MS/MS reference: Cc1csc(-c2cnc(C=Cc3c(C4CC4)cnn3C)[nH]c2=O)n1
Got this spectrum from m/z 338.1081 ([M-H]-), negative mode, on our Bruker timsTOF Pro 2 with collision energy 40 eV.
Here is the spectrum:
strong (>30%): 266.105 338.108 [C17H16N5OS-]
medium (5-30%): 134.036 172.088 205.031 [C9H7N3OS-] 206.039 [C9H8N3OS-] 250.073 322.076 [C16H12N5OS-]
weak (<5%): 120.020 158.036 223.099 [C13H11N4-] 230.038
Collision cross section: 202.0
